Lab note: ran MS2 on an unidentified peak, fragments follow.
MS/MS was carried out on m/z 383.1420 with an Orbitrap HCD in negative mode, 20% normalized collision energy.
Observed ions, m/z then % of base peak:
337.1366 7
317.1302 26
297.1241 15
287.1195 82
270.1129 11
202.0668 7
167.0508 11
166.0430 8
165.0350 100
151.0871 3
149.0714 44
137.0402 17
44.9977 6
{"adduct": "[M+HCOO]-", "neutral_losses": "CH2O2 (formic acid from the adduct) to 337.1366", "formula": "C17H20F2N2O3", "groups": "amide; lactam; benzene ring; aryl fluoride", "smiles": "CC(C)N1C(=O)CCC1C(=O)NC1(c2c(F)cccc2F)COC1"}
